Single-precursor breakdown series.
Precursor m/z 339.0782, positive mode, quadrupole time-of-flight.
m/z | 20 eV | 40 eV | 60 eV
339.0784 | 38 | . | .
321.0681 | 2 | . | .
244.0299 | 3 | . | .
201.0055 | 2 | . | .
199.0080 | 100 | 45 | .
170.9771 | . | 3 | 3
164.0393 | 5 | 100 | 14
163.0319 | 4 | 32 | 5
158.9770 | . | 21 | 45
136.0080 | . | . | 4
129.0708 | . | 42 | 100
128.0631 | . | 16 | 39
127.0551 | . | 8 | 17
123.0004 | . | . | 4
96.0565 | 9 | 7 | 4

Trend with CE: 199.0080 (C10H9Cl2+) dominant early, 129.0708 (C10H9+) dominant late.
Identify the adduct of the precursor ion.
[M+H]+
Assigned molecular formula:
C15H16Cl2N4O
Best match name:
1-(2,6-dichlorophenyl)-N-[1-(1H-1,2,4-triazol-3-yl)ethyl]cyclobutane-1-carboxamide
Inferred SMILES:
CC(NC(=O)C1(c2c(Cl)cccc2Cl)CCC1)c1nc[nH]n1
